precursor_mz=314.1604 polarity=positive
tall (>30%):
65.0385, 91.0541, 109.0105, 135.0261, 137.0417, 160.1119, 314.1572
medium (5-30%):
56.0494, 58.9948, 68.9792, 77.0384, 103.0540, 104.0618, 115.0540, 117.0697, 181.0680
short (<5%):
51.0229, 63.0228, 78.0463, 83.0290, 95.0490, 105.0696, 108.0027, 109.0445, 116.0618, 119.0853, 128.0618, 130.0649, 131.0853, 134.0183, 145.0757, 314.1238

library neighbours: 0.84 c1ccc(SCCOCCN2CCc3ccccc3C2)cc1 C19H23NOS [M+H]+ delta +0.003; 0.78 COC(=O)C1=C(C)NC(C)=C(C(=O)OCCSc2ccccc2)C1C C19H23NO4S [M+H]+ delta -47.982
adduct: [M+H]+
formula: C16H19N5O2
fragments: 77.0384 C6H5+, 65.0385 C5H5+, 56.0494 C3H6N+
smiles: Cc1ccc(N2CC3CN(C(=O)c4cc(C)on4)CC3C2)nn1
instrument: Orbitrap ID-X, MSn scans merged into one pseudo-MS2
collision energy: NCE 20/30/40/60 merged
